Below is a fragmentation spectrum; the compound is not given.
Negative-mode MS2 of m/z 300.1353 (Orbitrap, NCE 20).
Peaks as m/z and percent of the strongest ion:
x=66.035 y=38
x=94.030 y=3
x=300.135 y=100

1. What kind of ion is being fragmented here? [M-H]-
2. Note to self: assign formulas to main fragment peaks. 66.035 C4H4N-
3. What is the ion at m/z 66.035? C4H4N-
4. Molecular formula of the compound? C16H19N3O3
5. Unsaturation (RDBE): 9
6. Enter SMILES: O=C(NCCn1cccc1)c1ccc(OC2CCOC2)nc1
7. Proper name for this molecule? N-(2-(1H-pyrrol-1-yl)ethyl)-6-((tetrahydrofuran-3-yl)oxy)nicotinamide
